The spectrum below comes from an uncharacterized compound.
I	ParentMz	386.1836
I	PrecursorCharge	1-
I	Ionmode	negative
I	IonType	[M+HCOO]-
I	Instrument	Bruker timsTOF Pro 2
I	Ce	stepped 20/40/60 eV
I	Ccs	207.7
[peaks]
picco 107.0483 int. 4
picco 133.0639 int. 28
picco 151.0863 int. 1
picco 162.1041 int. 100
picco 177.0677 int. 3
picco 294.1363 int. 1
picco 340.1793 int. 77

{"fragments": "340.1793 C18H22N5O2-; 177.0677 C9H9N2O2-; 162.1041 C9H12N3-; 107.0483 C7H7O-", "formula": "C18H23N5O2", "groups": "urea, pyridine, pyrrolidine", "smiles": "CCOc1ncccc1CNC(=O)Nc1ccc(N2CCCC2)nc1"}
